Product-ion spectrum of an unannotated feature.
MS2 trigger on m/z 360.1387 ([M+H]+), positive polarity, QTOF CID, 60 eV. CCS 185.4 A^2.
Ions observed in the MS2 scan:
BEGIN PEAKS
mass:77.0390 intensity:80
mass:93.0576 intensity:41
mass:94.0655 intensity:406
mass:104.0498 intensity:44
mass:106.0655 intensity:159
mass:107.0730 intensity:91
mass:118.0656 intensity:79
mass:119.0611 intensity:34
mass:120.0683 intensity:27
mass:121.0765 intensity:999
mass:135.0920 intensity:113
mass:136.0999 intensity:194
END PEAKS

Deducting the [M+H]+ adduct from the precursor gives 360.1387 - 1.0073 = 359.1314 Da.
Taking C18H21N3O3S from the 78 candidates at 10 ppm (+3.0 ppm error, RDBE 10).
MS2 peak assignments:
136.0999 C8H12N2+, loss of C10H10NO3S
135.0920 C8H11N2+, loss of C10H11NO3S
121.0765 C7H9N2+, loss of C11H13NO3S
107.0730 C7H9N+, loss of C11H13N2O3S
106.0655 C7H8N+, loss of C11H14N2O3S
94.0655 C6H8N+, loss of C12H14N2O3S
77.0390 C6H5+, loss of C12H17N3O3S; phenyl
Structural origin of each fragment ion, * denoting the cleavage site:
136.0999 *Nc1ccccc1N(C)C
135.0920 *Nc1ccccc1N(C)C
94.0655 *Nc1ccccc1*
77.0390 *c1ccccc1*
These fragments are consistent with N-[2-(dimethylamino)phenyl]-3,3-dimethyl-2-oxo-2,3-dihydro-1H-indole-5-sulfonamide, C18H21N3O3S (CN(C)c1ccccc1NS(=O)(=O)c1ccc2c(c1)C(C)(C)C(=O)N2).
